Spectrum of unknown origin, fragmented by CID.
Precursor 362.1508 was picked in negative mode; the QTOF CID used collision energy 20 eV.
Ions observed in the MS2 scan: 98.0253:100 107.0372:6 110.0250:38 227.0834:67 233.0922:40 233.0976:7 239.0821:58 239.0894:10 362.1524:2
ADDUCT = [M-H]-
FORMULA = C21H21N3O3
SMILES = COc1ccccc1N1CC(C(=O)NCc2cc3ccccc3[nH]2)CC1=O
